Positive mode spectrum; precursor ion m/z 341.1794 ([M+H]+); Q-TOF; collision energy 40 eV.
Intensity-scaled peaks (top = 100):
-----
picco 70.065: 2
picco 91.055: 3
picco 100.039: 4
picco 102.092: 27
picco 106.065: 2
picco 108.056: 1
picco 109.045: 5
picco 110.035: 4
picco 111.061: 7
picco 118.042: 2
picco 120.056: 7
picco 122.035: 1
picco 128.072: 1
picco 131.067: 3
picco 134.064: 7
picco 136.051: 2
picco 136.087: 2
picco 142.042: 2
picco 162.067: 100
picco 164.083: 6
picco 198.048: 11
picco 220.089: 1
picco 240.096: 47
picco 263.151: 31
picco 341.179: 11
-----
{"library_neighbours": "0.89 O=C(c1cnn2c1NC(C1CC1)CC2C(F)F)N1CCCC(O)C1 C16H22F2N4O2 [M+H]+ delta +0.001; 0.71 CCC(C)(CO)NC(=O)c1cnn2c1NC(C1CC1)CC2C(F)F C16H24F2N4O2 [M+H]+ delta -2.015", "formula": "C16H22F2N4O2", "fragments": "263.151 C13H19N4O2+, 240.096 C11H12F2N3O+, 198.048 C8H6F2N3O+, 162.067 C8H8N3O+, 102.092 C5H12NO+", "smiles": "COC1CCN(C(=O)c2cnn3c2NC(C2CC2)CC3C(F)F)C1"}
